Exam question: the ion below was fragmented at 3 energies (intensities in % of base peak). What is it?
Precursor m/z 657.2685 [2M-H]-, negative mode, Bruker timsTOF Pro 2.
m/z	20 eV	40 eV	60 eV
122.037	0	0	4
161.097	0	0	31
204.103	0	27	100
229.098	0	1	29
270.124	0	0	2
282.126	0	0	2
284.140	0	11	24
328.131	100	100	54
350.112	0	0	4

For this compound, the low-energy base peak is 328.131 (C17H18N3O4-) and the high-energy base peak is 204.103 (C12H14NO2-).
Which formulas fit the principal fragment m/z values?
328.131 C17H18N3O4-, 284.140 C16H18N3O2-, 204.103 C12H14NO2-, 161.097 C11H13O-
Provide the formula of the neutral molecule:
C17H19N3O4
Elucidated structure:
O=C(O)Cn1ccc(NC(=O)C2(c3ccccc3)CCOCC2)n1
Q: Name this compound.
2-[3-(4-phenyloxane-4-amido)-1H-pyrazol-1-yl]acetic acid
